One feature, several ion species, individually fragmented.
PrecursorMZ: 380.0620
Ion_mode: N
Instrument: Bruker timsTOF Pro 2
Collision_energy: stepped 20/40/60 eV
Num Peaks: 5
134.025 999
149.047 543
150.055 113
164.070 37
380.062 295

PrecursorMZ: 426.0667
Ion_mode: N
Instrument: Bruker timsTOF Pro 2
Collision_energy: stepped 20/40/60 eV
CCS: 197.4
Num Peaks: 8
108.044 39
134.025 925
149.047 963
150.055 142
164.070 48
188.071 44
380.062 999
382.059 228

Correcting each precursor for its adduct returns 381.0693 from 380.0620 as [M-H]-; 381.0685 from 426.0667 as [M+HCOO]-.
- So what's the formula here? C16H20BrN3O3
- Peak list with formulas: from the [M+HCOO]- precursor, 380.062 C16H19BrN3O3-, 188.071 C11H10NO2-, 150.055 C8H8NO2-, 134.025 C7H4NO2-, 108.044 C6H6NO-
- Candidate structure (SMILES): Cc1nn(CC(O)COc2ccc(NC(C)=O)cc2)c(C)c1Br
